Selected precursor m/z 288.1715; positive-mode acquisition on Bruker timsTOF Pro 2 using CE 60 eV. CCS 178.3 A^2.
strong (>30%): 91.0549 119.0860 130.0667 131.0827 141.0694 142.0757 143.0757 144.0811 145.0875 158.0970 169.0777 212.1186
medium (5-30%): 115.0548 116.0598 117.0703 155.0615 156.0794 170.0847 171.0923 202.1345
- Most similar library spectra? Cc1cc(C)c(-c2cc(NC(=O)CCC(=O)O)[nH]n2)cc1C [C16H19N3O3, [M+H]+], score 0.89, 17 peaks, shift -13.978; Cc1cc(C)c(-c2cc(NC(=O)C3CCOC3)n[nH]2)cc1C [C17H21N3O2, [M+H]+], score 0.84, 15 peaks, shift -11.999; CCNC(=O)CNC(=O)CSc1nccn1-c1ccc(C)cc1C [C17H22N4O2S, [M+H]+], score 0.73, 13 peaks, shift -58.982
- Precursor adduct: [M+H-H2O]+
- State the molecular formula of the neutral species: C16H23N3O3
- RDBE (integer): 7
- Report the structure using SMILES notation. Cc1cccc(NC2CCN(CC(=O)NCC(=O)O)CC2)c1
